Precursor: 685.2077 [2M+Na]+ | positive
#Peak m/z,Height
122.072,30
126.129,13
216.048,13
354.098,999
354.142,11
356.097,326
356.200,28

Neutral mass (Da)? 331.1088. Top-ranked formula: C17H18ClN3O2. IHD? 10. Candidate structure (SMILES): CCCC(=O)Nc1cccc(NC(=O)c2ccc(Cl)cn2)c1C. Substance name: N-(3-butanamido-2-methylphenyl)-5-chloropyridine-2-carboxamide. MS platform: Bruker timsTOF Pro 2. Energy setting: stepped 20/40/60 eV. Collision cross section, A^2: 254.5.
